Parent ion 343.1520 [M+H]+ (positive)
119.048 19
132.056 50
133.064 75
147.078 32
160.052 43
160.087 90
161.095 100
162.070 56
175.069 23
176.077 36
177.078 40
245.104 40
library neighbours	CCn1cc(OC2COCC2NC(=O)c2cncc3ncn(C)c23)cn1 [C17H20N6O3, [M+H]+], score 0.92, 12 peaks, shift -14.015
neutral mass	342.1440
formula	C16H18N6O3
fragments	245.104 C12H13N4O2+, 177.078 C8H9N4O+, 160.052 C8H6N3O+, 132.056 C7H6N3+
smiles	C1OCC(Oc2cnn(C)c2)C1NC(=O)c1cncc2ncn(C)c12
instrument	Bruker timsTOF Pro 2
collision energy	40 eV
ccs	179.8
